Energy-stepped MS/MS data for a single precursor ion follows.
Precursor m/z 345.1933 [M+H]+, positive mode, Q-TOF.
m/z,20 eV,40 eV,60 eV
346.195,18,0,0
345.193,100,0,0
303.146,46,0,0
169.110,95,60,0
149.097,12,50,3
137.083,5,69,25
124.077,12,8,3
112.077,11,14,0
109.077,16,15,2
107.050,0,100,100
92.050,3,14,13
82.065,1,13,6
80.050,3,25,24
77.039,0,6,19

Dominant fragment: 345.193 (C18H25N4O3+) at low energy, 107.050 (C7H7O+) at high energy.
Formula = C18H24N4O3
Smiles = COC1CN(C(=O)Cc2cccc(OC(C)C)c2)CC1c1c[nH]nn1
